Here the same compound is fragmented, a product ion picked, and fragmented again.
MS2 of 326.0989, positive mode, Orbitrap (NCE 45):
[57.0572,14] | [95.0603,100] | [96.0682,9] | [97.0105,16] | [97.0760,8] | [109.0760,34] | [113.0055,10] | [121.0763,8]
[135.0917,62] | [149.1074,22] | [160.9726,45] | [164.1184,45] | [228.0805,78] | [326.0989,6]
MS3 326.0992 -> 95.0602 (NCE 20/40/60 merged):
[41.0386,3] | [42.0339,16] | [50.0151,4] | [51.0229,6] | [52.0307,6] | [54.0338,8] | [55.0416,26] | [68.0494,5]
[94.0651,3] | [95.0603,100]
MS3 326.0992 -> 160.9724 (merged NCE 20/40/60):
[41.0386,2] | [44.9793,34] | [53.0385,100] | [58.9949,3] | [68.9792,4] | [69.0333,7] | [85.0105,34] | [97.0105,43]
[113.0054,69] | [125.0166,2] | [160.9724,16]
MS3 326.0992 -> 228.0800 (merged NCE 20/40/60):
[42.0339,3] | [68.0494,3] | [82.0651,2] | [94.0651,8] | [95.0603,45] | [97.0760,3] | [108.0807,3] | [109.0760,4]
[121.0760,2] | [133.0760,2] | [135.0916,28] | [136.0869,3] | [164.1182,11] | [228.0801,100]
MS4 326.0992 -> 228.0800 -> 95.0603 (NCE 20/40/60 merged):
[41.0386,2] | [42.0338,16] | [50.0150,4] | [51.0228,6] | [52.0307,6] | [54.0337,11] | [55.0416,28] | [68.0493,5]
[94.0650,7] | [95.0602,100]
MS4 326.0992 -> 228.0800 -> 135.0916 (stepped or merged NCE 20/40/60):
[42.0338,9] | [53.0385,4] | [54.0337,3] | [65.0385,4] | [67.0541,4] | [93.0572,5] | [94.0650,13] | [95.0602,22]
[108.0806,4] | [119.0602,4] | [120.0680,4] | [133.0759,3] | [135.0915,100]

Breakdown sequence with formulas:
C14H20N3O2S2+ -(C9H13NO2S2)-> C5H7N2+
C14H20N3O2S2+ -(C9H15N3)-> C5H5O2S2+
C14H20N3O2S2+ -(C5H6S)-> C9H14N3O2S+ -(C4H7NO2S)-> C5H7N2+
C14H20N3O2S2+ -(C5H6S)-> C9H14N3O2S+ -(CH3NO2S)-> C8H11N2+
1. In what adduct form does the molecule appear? [M+H]+
2. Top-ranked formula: C14H19N3O2S2
3. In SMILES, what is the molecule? Cc1ccc(S(=O)(=O)N2CCCC(c3ccn(C)n3)C2)s1
